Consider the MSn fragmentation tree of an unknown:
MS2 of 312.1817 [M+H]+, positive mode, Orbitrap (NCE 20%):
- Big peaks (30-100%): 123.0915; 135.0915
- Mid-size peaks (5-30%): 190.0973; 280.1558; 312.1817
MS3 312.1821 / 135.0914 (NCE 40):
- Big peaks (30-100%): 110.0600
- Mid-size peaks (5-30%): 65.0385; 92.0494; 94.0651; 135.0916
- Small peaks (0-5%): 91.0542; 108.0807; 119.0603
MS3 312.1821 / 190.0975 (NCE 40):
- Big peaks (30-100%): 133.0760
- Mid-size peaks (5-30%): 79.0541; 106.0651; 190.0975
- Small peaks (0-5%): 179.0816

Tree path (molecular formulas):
C17H22N5O+, minus C9H11N3O gives C8H11N2+
C17H22N5O+, minus C7H10N2 gives C10H12N3O+
What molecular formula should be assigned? C17H21N5O. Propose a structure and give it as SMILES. N(C)(C)c1ncccc1CNC(=O)c1ncnc2c1CCCC2.
